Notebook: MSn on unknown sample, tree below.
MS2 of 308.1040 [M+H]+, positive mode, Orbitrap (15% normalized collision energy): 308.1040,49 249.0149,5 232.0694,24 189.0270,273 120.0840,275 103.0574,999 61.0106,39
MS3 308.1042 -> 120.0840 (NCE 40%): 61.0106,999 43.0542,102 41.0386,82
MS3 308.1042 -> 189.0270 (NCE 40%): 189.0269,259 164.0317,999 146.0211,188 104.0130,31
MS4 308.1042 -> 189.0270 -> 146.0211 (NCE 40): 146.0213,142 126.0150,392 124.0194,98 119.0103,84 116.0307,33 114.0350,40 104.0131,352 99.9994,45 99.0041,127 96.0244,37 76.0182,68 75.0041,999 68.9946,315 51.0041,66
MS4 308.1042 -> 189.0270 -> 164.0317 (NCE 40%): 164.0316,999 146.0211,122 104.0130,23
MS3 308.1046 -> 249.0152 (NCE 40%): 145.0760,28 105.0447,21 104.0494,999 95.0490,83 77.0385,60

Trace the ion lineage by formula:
C12H17F3N3OS+ -(C7H3F3N2O)-> C5H14NS+
C12H17F3N3OS+ -(C5H13NS)-> C7H4F3N2O+ -(CHNO)-> C6H3F3N+
FORMULA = C12H16F3N3OS
SMILES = CC(C)SCCNC(=O)Nc1cc(C(F)(F)F)ccn1
